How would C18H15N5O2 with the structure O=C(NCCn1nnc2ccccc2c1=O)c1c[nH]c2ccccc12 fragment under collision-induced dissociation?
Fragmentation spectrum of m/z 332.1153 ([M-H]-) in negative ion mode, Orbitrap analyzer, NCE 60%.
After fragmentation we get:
intense (>30%): 90.034 118.029 141.045 146.035 155.061 | moderate (5-30%): 41.998 116.050 185.071
